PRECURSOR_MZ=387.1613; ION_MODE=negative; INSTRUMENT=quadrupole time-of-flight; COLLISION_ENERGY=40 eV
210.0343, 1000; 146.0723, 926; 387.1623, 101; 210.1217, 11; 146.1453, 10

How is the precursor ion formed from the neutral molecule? [M-H]-
Formula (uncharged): C18H24N6O2S
Can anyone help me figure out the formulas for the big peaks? 210.0343 C8H8N3O2S-, 146.0723 C8H8N3-
m/z 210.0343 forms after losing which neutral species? C10H15N3
Canonical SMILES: Cc1nn(C)c2ncc(S(=O)(=O)Nc3cc(CC4CCCCC4)n[nH]3)cc12
